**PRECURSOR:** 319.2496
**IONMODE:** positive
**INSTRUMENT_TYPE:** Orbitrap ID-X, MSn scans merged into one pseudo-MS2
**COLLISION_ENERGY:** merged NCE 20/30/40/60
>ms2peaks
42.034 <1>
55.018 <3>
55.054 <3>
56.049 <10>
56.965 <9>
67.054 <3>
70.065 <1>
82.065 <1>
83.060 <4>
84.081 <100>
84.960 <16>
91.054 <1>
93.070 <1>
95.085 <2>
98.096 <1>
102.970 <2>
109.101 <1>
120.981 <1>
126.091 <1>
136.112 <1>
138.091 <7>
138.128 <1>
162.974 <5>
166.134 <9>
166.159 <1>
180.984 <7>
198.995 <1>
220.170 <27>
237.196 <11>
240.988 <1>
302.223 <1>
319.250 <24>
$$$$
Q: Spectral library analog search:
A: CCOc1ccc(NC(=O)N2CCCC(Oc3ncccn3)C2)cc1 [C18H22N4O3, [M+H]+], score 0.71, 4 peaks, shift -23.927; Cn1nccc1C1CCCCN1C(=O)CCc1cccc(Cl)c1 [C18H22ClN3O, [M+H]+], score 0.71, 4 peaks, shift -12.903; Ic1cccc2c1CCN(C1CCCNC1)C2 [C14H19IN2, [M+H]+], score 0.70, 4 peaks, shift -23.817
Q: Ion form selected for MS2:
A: [M+H]+
Q: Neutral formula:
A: C18H30N4O
Q: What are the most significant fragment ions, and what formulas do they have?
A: 237.196 C14H25N2O+, 220.170 C14H22NO+, 166.134 C9H16N3+, 138.091 C8H12NO+, 84.081 C5H10N+, 83.060 C4H7N2+, 67.054 C5H7+, 56.049 C3H6N+
Q: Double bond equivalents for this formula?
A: 6
Q: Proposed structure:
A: C1(CN)(CC(=O)N2CCCC2Cn2ccnc2C)CCCCC1
